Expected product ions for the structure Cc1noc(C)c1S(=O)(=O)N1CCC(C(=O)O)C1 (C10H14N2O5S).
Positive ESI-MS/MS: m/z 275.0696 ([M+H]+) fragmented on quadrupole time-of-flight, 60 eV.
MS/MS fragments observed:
Mass abundance annotation
68.0500 100 C4H6N+
70.0661 41 C4H8N+
81.0467 10
82.0302 12 C4H4NO+
82.0651 12 C5H8N+
86.0590 15 C4H8NO+
91.0562 9
97.0530 84 C5H7NO+
98.0610 10 C5H8NO+
117.9960 36 C3H4NO2S+
131.0643 10
133.0773 11
